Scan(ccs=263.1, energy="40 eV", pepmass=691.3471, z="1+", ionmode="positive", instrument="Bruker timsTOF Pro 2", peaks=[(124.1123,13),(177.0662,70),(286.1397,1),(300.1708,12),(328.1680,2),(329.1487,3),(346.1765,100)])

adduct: [2M+H]+
formula: C18H23N3O4
fragments: 346.1765 C18H24N3O4+; 329.1487 C18H21N2O4+; 300.1708 C17H22N3O2+; 177.0662 C9H9N2O2+; 124.1123 C8H14N+
groups: carboxylic acid; amide; urea; benzene ring; pyrrolidine
smiles: c1cc(C(=O)N2C(C(=O)O)CC3CCCCC32)ccc1CNC(N)=O
